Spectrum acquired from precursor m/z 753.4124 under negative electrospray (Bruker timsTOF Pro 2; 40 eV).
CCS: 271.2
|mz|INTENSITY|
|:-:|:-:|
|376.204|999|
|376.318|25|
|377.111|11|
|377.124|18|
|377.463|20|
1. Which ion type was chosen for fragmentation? [2M-H]-
2. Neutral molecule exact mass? 377.2103
3. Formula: C23H27N3O2
4. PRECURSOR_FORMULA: C46H53N6O4-
